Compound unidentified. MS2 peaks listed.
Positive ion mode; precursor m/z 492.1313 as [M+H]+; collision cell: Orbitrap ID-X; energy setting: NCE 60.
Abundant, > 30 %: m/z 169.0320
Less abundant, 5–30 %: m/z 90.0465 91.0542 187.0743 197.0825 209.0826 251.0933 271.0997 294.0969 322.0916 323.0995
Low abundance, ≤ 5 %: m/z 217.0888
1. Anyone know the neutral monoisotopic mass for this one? 491.1239
2. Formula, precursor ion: C22H21F3N5O3S+
3. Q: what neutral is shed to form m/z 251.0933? C8H10F3NO2S
4. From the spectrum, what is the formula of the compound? C22H20F3N5O3S
5. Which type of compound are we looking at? Quinolones and derivatives
6. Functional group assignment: lactam, aniline nitrogen, benzene ring, pyrimidine, trifluoromethyl
7. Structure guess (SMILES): c1c(CNc2nc(Nc3ccc4c(c3)CCC(=O)N4)ncc2C(F)(F)F)cccc1S(C)(=O)=O
